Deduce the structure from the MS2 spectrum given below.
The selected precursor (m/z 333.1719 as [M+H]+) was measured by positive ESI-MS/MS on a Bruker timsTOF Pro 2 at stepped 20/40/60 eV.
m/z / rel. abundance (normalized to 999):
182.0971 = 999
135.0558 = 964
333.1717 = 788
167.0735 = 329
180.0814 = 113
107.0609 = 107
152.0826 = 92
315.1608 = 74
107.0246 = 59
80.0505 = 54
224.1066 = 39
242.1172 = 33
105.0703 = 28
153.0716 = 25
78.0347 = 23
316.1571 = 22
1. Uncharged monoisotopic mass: 332.1637
2. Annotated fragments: 182.0971 C13H12N+, 180.0814 C13H10N+, 152.0826 C7H10N3O+, 135.0558 C7H7N2O+, 107.0609 C6H7N2+
3. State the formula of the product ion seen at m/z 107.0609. C6H7N2+
4. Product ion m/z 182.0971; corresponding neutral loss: C7H9N3O
5. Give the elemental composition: C20H20N4O
6. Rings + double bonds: 13
7. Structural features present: amide, benzene ring, pyridine, imidazole
8. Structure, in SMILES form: O=C(NC(Cc1ccccc1)c1ccccn1)c1cn2c(n1)CCC2
